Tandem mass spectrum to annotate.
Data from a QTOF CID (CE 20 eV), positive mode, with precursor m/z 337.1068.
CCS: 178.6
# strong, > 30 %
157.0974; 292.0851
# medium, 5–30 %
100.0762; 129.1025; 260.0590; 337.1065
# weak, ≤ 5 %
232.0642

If [M+H]+ is correct, the neutral compound is 337.1068 - 1.0073 = 336.0995 Da.
formula_candidates=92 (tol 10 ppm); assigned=C15H17ClN4O3; error=+1.8 ppm; rdbe=9
Explaining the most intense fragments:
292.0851 C14H15ClN3O2+, loss of formamide (or NH3 + CO) (CH3NO)
260.0590 C13H11ClN3O+, loss of C2H7NO2
157.0974 C7H13N2O2+, loss of C8H5ClN2O
129.1025 C6H13N2O+, loss of C9H5ClN2O2
100.0762 C5H10NO+, loss of C10H8ClN3O2
Output: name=(2S,4S)-1-{[5-(2-chlorophenyl)-1,3,4-oxadiazol-2-yl]methyl}-4-methoxypyrrolidine-2-carboxamide; formula=C15H17ClN4O3; smiles=COC1CC(C(N)=O)N(Cc2nnc(-c3ccccc3Cl)o2)C1
